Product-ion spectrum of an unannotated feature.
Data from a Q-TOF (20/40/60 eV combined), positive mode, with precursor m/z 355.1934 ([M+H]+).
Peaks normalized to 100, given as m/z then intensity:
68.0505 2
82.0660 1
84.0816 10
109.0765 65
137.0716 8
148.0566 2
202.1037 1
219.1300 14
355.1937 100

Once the [M+H]+ adduct is accounted for, M = 355.1934 - 1.0073 = 354.1861 Da.
Filtering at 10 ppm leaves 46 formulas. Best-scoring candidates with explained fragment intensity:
C20H23FN4O +1.5 ppm, 100%
C12H22N10O3 -4.3 ppm, 100%
C13H20F2N10 +5.9 ppm, 100%
Coverage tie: C20H23FN4O and C12H22N10O3. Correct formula C20H23FN4O, mass error +1.5 ppm, RDBE 11.
Formulas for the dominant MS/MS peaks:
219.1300 C13H16FN2+, loss of C7H8N2O
137.0716 C7H9N2O+, loss of C13H15FN2
109.0765 C6H9N2+, loss of C14H15FN2O
84.0816 C5H10N+, loss of C15H14FN3O; tetrahydropyridinium (piperidine type)
Annotation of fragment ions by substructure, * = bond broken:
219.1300 *N1CCC(c2c[nH]c3ccc(F)cc23)CC1
137.0716 *C(=O)Cc1cn(C)nc1C
109.0765 *Cc1cn(C)nc1C
84.0816 *C1CCN(*)CC1
Result: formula C20H23FN4O, SMILES Cc1nn(C)cc1CC(=O)N1CCC(c2c[nH]c3ccc(F)cc23)CC1
